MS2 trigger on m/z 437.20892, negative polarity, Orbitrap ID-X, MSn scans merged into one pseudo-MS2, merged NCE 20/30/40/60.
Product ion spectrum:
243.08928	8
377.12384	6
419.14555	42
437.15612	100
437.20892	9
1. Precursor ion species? [M+Cl]-
2. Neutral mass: 402.2406
3. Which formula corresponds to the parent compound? C24H34O5
